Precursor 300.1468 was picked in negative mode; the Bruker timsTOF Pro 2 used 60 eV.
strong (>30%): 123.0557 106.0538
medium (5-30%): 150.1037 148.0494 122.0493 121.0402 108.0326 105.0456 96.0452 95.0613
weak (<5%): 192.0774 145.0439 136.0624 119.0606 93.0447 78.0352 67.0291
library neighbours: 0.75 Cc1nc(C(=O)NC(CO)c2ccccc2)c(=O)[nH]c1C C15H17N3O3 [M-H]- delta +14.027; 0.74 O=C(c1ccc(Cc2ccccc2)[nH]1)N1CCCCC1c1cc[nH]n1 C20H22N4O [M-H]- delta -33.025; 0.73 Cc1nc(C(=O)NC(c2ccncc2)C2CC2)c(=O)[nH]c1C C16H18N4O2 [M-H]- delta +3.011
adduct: [M-H]-
candidate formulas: C15H19N5O2 (+0.7 ppm), C15H27NOS2 (+2.2 ppm), C9H25Cl2N7 (-2.6 ppm), C10H20ClN9 (+3.5 ppm), C9H24ClN5O4 (+8.0 ppm); 23 CHNOPSFCl formulas within 10 ppm
formula: C15H19N5O2
smiles: Cc1nc(C(=O)N2CCCCC2c2cn[nH]c2)c(=O)[nH]c1C
